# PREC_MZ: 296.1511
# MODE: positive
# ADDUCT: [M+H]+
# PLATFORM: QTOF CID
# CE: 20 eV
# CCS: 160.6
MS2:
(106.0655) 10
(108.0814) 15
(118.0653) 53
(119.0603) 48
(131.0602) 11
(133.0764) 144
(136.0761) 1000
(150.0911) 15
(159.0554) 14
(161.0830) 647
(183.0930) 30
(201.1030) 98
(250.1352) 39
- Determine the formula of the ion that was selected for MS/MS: C16H18N5O+
- Interpreted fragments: 161.0830 C8H9N4+; 136.0761 C8H10NO+; 133.0764 C8H9N2+
- Any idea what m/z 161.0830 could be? C8H9N4+
- Which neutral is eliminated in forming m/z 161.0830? C8H9NO
- what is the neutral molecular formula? C16H17N5O
- Structural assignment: O=C(CCCn1cccc1)Nc1ccccc1-n1ccnn1
